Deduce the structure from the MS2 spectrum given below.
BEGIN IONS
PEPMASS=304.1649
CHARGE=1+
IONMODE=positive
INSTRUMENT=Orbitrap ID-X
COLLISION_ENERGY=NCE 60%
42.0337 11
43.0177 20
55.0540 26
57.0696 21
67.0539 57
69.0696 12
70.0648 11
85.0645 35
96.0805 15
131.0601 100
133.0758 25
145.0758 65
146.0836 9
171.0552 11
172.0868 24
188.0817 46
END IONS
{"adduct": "[M+H]+", "formula": "C16H21N3O3", "smiles": "O(C)Cc1nc2ccccc2n1CC(=O)NCC1CCCO1"}
